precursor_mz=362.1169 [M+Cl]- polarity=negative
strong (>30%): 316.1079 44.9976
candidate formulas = C19H21NO4 (+1.3 ppm), C14H24F3NO2S (-1.5 ppm), C12H18F5N5 (-2.3 ppm), C11H25N3O6S (+3.3 ppm), C9H22FN7O3S (-4.2 ppm); 17 CHNOPSFCl formulas within 5 ppm
formula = C19H21NO4
instrument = Orbitrap ID-X
collision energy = 20% (normalized)
